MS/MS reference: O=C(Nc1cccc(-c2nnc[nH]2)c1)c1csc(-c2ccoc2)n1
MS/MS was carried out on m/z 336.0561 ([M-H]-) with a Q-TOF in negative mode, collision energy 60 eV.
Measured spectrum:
strong (>30%): 185.0477
medium (5-30%): 115.0302 142.0415 150.0023 157.0394 159.0660
weak (<5%): 156.0319 157.0425 158.0609 183.0684
Ion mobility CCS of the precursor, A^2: 188.1
